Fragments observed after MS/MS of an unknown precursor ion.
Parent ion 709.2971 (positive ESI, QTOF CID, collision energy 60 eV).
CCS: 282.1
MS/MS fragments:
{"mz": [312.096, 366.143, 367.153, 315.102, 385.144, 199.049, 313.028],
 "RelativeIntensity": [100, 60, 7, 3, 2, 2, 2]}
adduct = [2M+Na]+
neutral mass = 343.1532
precursor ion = C36H42N6NaO8+
fragments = 366.143 C18H21N3NaO4+; 312.096 C14H15N3NaO4+
formula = C18H21N3O4
rdbe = 10
groups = amide; methoxy; benzene ring
smiles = c1(C(=O)N(C)c2cc(OC)cc(OC)c2)cnc(OCC2CC2)cn1
name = 5-(cyclopropylmethoxy)-N-(3,5-dimethoxyphenyl)-N-methylpyrazine-2-carboxamide
